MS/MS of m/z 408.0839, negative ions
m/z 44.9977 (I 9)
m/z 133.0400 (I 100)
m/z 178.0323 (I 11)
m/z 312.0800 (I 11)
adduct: [M+HCOO]-
formula: C17H15F2N3O2S
smiles: c1c(-c2ccoc2)cnn1CCNC(=O)c1ccccc1SC(F)F
instrument: Orbitrap ID-X
collision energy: NCE 60
